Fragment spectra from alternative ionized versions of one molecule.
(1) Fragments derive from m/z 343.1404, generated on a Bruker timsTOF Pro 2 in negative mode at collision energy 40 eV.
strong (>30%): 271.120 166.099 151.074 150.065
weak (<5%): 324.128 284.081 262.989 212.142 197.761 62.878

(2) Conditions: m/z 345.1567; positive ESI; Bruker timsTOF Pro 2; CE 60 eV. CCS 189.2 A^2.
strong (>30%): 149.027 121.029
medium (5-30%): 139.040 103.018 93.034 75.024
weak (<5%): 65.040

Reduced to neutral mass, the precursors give 344.1477 from 343.1404 as [M-H]-, 344.1494 from 345.1567 as [M+H]+.
1. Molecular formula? C17H20N4O4
2. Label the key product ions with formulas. from the [M+H]+ precursor, 149.027 C11H3N+; 121.029 C7H5O2+; 103.018 C7H3O+; 93.034 C6H5O+; 75.024 C6H3+
3. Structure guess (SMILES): CCn1c(C2CCN(C(=O)c3ccc(C(=O)O)cc3)CC2)n[nH]c1=O
